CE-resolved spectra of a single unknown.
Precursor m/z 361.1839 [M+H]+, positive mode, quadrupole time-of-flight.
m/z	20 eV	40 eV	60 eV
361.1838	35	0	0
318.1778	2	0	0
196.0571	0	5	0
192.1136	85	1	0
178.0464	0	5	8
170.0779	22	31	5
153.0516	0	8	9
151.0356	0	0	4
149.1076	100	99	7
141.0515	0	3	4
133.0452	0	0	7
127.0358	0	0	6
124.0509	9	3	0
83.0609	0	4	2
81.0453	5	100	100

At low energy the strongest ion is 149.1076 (C9H13N2+), but at high energy 81.0453 (C4H5N2+) outgrows it.
- Molecular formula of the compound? C19H22F2N4O
- Proposed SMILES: O=C(NCc1ccn(C2CCCC2)n1)N1CCc2c(F)cc(F)cc2C1
